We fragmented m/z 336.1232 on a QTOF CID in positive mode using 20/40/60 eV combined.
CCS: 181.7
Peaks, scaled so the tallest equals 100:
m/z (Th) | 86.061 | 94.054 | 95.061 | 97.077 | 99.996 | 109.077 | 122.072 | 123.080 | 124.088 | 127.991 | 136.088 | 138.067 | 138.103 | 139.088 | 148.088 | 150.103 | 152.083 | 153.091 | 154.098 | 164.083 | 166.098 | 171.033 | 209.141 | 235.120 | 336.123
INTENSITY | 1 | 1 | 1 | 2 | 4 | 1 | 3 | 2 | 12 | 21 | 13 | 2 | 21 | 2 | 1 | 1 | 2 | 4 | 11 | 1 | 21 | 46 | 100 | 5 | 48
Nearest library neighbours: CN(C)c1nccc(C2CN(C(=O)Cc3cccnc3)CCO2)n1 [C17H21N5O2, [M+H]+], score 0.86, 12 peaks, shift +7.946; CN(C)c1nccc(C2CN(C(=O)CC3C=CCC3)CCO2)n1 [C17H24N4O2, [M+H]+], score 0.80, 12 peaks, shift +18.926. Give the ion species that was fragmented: [M+H]+. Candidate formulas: C7H20Cl2FN9O (+2.2 ppm), C15H18ClN5O2 (+3.0 ppm), C10H23F2N3O3S2 (+3.1 ppm), C13H22NO7P (+7.6 ppm); 69 CHNOPSFCl formulas within 10 ppm. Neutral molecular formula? C15H18ClN5O2. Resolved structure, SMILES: n1ccc(C2CN(C(=O)c3cc(Cl)c[nH]3)CCO2)nc1N(C)C.
